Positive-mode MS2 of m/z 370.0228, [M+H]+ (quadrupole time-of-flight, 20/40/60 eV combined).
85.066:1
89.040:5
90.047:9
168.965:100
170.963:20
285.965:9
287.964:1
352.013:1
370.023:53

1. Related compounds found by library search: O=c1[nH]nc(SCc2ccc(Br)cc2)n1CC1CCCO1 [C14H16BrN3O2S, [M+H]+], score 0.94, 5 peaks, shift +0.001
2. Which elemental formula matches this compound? C14H16BrN3O2S
3. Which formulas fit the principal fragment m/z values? 285.965 C9H9BrN3OS+; 168.965 C7H6Br+; 90.047 C7H6+; 89.040 C7H5+
4. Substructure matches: thioether; benzene ring; aryl bromide
5. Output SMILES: O=c1[nH]nc(SCc2ccccc2Br)n1CC1CCCO1
